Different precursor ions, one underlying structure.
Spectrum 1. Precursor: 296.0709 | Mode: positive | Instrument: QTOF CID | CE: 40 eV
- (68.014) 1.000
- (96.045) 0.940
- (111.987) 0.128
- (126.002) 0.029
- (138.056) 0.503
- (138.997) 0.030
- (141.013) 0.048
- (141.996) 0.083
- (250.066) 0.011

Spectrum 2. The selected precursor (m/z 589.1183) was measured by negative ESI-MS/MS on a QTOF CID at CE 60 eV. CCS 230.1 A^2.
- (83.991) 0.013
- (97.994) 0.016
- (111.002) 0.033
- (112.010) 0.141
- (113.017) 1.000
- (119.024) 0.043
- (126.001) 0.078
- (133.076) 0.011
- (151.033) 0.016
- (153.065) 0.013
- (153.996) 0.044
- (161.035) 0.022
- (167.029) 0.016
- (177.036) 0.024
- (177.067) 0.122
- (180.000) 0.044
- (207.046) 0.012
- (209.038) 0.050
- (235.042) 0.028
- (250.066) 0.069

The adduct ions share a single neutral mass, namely 295.0636 from 296.0709 as [M+H]+; 295.0628 from 589.1183 as [2M-H]-.
Q: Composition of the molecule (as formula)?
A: C12H13N3O4S
Q: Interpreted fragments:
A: from the [2M-H]- precursor, 250.066 C11H12N3O2S-; 153.996 C6H4NO2S-; 126.001 C5H4NOS-; 113.017 C4H5N2S-; 112.010 C4H4N2S-
Q: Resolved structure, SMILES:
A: O=C(NCc1nc(C(=O)O)cs1)c1c(CC)noc1C
